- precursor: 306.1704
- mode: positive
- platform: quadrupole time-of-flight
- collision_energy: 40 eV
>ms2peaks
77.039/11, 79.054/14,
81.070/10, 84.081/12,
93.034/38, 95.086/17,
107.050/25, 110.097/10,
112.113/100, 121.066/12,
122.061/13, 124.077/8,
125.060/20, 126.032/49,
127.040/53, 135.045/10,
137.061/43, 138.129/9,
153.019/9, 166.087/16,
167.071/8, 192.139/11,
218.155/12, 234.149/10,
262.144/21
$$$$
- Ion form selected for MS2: [M+H]+
- neutral_monoisotopic_mass: 305.1627
- Which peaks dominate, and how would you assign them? 262.144 C15H20NO3+, 127.040 C6H7O3+, 112.113 C7H14N+, 107.050 C7H7O+, 93.034 C6H5O+
- Fragment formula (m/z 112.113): C7H14N+
- Can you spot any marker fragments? 84.081 = tetrahydropyridinium (piperidine type)
- Molecular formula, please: C17H23NO4
- What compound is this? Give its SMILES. C=CCC1N(C(=O)c2cc(=O)c(OC)co2)CCCC1(C)C
